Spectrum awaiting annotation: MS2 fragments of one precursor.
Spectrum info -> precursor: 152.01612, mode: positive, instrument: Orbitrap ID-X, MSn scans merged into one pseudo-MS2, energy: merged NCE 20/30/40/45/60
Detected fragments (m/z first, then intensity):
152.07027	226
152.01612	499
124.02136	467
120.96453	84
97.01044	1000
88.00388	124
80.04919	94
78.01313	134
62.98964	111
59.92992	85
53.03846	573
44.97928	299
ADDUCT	[M+H-H2O]+
NEUTRAL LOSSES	CO (carbon monoxide) to 124.02136
FORMULA	C7H7NO2S
SMILES	O=C(O)c1scnc1C1CC1
